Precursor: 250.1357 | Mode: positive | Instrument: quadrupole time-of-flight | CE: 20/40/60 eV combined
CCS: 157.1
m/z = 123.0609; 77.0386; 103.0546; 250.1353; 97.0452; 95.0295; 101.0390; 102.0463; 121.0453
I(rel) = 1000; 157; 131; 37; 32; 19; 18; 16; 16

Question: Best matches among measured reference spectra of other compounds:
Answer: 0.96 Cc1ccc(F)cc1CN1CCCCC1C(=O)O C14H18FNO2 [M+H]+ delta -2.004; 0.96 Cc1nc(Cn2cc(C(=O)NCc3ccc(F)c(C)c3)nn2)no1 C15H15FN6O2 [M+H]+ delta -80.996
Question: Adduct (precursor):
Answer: [M+H]+
Question: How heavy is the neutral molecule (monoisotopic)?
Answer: 249.1277
Question: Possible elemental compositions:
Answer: C10H17F2N3O2 (-1.8 ppm), C13H16FN3O (+2.7 ppm), C16H15N3 (+7.3 ppm), C8H16F5N3 (+8.0 ppm), C8H19N5O2S (+9.9 ppm); 10 CHNOPSFCl formulas within 10 ppm
Question: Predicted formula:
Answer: C13H16FN3O
Question: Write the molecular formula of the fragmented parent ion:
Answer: C13H17FN3O+
Question: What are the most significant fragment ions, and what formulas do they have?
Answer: 123.0609 C8H8F+, 103.0546 C8H7+, 77.0386 C6H5+
Question: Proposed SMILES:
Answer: Cc1cc(F)ccc1CNc1nnc(C(C)C)o1
Question: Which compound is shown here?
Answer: N-[(4-fluoro-2-methylphenyl)methyl]-5-(propan-2-yl)-1,3,4-oxadiazol-2-amine
